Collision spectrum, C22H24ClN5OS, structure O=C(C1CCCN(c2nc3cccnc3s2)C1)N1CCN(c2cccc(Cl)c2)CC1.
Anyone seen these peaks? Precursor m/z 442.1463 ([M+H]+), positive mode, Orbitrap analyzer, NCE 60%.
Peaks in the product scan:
246.0696 -> 72 | 228.0592 -> 41 | 218.0747 -> 41 | 197.0839 -> 12 | 190.0434 -> 33 | 178.0433 -> 3 | 166.0421 -> 2 | 164.0277 -> 17 | 163.0501 -> 3 | 154.0417 -> 7 | 153.0116 -> 100 | 112.0755 -> 3 | 95.0490 -> 3 | 94.0650 -> 88 | 67.0541 -> 60 | 65.0385 -> 4 | 53.0385 -> 25 | 42.0338 -> 14
